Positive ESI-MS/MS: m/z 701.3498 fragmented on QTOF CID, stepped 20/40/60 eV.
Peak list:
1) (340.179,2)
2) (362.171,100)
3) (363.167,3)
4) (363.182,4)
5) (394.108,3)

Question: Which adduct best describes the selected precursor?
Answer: [2M+Na]+
Question: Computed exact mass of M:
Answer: 339.1808
Question: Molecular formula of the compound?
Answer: C17H21N7O
Question: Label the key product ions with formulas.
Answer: 362.171 C17H21N7NaO+
